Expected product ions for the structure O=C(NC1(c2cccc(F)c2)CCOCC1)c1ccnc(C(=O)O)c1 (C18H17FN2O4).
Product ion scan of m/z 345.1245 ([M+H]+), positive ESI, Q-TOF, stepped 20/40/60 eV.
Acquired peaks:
Mz = { 78.0349, 93.0452, 109.0456, 121.0401, 123.0609, 135.0610, 139.0505, 146.0530, 148.0565, 149.0353, 149.0764, 152.0710, 161.0771, 167.0460, 179.0868, 200.0512, 228.0827, 299.1190, 327.1149, 345.1257 };
RelativeIntensity = { 23.4, 6.0, 33.6, 97.9, 7.4, 9.8, 7.0, 12.2, 7.3, 28.8, 24.9, 5.4, 22.0, 23.5, 31.6, 8.7, 42.1, 23.6, 27.9, 100.0 };
label = ["", "C5H5N2+", "C7H6F+", "C6H5N2O+", "C8H8F+", "C9H8F+", "C6H7N2O2+", "C10H7F+", "C9H7FN+", "", "C10H10F+", "", "C11H10F+", "", "C11H12FO+", "", "", "C17H16FN2O2+", "C18H16FN2O3+", "C18H18FN2O4+"]
